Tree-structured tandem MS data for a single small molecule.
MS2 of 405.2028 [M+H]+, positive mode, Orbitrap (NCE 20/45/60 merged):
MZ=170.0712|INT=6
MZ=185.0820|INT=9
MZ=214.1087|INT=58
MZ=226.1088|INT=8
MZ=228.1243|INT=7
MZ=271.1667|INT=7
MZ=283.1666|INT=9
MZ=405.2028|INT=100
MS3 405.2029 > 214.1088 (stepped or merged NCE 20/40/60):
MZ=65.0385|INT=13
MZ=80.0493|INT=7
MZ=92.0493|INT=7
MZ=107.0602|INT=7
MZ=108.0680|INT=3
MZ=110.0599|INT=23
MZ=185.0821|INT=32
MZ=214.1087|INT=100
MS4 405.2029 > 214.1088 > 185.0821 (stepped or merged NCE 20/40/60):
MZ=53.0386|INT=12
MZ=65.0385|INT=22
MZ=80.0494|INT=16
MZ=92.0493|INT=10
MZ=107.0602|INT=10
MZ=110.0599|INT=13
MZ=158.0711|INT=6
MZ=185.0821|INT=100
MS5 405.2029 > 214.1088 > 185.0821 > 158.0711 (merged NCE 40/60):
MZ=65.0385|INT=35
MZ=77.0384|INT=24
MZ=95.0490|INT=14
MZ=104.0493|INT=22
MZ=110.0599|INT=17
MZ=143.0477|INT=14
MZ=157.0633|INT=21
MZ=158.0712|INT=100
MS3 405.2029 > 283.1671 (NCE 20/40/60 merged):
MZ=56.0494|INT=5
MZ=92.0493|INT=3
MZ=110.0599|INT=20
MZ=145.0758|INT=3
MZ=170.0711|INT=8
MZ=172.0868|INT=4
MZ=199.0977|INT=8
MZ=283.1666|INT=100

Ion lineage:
C22H25N6O2+ -(C11H13NO2)-> C11H12N5+ -(CH3N)-> C10H9N4+ -(CHN)-> C9H8N3+
C22H25N6O2+ -(C7H6O2)-> C15H19N6+
- Neutral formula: C22H24N6O2
- What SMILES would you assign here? Cc1ccnc(Nc2ccc(N3CCN(C(=O)COc4ccccc4)CC3)nn2)c1
